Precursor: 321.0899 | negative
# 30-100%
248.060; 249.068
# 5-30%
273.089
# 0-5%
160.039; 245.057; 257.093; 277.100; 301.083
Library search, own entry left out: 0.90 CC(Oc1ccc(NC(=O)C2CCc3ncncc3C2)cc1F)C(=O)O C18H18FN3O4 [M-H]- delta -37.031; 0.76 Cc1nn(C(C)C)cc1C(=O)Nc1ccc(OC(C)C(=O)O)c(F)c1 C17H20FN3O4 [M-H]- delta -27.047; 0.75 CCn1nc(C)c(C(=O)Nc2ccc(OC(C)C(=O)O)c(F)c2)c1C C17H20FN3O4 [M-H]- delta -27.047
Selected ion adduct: [M-H]-
Mass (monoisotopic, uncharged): 322.0965
Predicted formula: C15H15FN2O5
Which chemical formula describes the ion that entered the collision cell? C15H14FN2O5-
Inferred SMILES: Cc1nc(C)c(C(=O)Nc2ccc(OC(C)C(=O)O)c(F)c2)o1
Which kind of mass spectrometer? Bruker timsTOF Pro 2
Collision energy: 20 eV
Collision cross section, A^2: 250.1
